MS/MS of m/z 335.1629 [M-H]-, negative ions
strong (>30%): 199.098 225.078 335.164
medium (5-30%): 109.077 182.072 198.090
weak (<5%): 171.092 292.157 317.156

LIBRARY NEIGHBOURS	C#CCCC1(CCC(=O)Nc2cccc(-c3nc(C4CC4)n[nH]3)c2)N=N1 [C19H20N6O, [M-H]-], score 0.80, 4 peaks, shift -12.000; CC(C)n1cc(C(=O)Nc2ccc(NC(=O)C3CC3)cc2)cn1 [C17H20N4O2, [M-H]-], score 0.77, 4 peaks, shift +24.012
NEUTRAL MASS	336.1699
FORMULA	C18H20N6O
PRECURSOR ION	C18H19N6O-
GROUPS	amide, benzene ring, pyrazole
SMILES	c1(-c2nc(C3CC3)n[nH]2)cccc(NC(=O)c2c(C)nn(C)c2C)c1
INSTRUMENT	Bruker timsTOF Pro 2
COLLISION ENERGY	40 eV
CCS	186.9
